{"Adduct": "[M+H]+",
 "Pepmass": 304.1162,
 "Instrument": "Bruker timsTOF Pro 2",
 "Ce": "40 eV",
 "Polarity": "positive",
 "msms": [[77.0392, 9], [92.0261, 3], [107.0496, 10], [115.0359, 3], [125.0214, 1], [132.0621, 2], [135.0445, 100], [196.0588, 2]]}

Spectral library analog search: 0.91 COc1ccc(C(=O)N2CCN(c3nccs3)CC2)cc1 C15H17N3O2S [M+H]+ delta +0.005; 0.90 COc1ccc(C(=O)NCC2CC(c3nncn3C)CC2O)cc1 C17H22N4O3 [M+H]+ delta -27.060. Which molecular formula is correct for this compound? C14H16F3NO3. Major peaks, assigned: 135.0445 C8H7O2+; 115.0359 C6H5F2+; 107.0496 C7H7O+; 92.0261 C6H4O+. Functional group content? amide; alcohol; methoxy; benzene ring; piperidine; trifluoromethyl. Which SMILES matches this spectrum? COc1ccc(C(=O)N2CCC(O)(C(F)(F)F)CC2)cc1.
